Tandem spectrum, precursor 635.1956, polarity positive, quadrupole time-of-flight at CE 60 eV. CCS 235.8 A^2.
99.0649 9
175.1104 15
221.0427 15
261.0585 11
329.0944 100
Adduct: [2M+Na]+
Formula: C15H18N2O3S
Smiles: C(=O)(O)CC(C)(NC(=O)c1cnc2ccsc2c1)C(C)C
